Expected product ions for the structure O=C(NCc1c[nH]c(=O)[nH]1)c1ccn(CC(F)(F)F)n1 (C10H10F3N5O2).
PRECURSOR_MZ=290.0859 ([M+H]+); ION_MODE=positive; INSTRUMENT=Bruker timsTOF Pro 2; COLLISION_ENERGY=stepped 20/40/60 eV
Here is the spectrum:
Tall (30-100%): 177.0276 [C6H4F3N2O+]	97.0403	194.0543 [C6H7F3N3O+] | Short (0-5%): 195.0489	206.0546 [C7H7F3N3O+]	70.0296	157.0213 [C6H3F2N2O+]	83.0112 [C2H2F3+]	85.0403 [C3H5N2O+]
Collision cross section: 166.9
